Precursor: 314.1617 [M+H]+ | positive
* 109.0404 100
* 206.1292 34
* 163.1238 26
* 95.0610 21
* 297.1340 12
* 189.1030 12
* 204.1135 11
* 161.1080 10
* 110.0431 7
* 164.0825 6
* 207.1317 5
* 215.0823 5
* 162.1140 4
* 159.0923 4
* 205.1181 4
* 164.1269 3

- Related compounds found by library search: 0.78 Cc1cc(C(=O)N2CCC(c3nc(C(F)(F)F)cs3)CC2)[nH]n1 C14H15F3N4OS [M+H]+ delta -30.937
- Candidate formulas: C11H22F3N5S (-1.2 ppm), C16H19N5O2 (+1.8 ppm), C12H27NO6S (-4.7 ppm), C12H25ClFN3O3 (-7.7 ppm), C9H24FN7S2 (+8.2 ppm); 28 CHNOPSFCl formulas within 10 ppm
- What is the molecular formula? C16H19N5O2
- Write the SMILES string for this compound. Cc1c[nH]nc1C(=O)Nc1cc(C(N)=O)ccc1N1CCCC1
- What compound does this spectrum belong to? N-[5-carbamoyl-2-(pyrrolidin-1-yl)phenyl]-4-methyl-1H-pyrazole-3-carboxamide
- Instrument: Bruker timsTOF Pro 2
- Collision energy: 40 eV
- Collision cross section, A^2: 176.6
